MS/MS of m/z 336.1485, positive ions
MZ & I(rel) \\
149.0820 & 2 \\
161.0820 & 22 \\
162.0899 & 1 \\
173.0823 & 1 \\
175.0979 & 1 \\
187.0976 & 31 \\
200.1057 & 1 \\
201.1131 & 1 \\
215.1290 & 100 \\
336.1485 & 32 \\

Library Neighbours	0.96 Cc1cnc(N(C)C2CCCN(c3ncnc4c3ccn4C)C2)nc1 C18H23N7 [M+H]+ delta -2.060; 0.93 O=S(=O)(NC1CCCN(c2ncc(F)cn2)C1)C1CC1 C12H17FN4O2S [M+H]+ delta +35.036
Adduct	[M+H]+
Neutral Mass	335.1416
Candidate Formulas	C14H23ClFN3O3 (+0.1 ppm), C15H21N5O2S (-1.1 ppm), C16H27Cl2NO2 (-2.0 ppm), C17H22ClN3O2 (+3.5 ppm), C10H24F3N5S2 (-3.9 ppm); 22 CHNOPSFCl formulas within 5 ppm
Formula	C15H21N5O2S
Fragments	215.1290 C12H15N4+; 187.0976 C10H11N4+; 161.0820 C8H9N4+
Name	N-(1-{7-methyl-7H-pyrrolo[2,3-d]pyrimidin-4-yl}piperidin-3-yl)cyclopropanesulfonamide
Smiles	Cn1ccc2c(N3CCCC(NS(=O)(=O)C4CC4)C3)ncnc21
Instrument	Orbitrap ID-X
Collision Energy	45% (normalized)
